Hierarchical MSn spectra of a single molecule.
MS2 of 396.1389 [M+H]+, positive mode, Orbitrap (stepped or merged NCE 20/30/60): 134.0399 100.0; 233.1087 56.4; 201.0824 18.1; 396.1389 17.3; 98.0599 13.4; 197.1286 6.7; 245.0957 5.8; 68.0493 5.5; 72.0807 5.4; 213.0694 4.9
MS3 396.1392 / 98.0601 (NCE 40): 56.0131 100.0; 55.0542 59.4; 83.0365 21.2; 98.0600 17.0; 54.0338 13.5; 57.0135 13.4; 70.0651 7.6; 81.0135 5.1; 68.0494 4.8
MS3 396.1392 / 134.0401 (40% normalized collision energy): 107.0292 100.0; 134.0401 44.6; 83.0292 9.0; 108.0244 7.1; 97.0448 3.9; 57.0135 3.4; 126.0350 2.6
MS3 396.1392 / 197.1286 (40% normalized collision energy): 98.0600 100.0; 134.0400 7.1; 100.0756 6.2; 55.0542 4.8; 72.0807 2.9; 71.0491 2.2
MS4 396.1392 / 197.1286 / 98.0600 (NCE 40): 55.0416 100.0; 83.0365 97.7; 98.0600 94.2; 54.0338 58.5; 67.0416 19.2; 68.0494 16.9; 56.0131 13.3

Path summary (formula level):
C18H23FN3O4S+, minus C13H15FN2O3S gives C5H8NO+
C18H23FN3O4S+, minus C10H18N2O4S gives C8H5FN+
C18H23FN3O4S+, minus C8H6FNO2S gives C10H17N2O2+, minus C5H9NO gives C5H8NO+
FORMULA	C18H22FN3O4S
SMILES	c1cc(C#N)cc(CS(=O)(=O)N2CC(OC)CC2C(=O)N2CCCC2)c1F
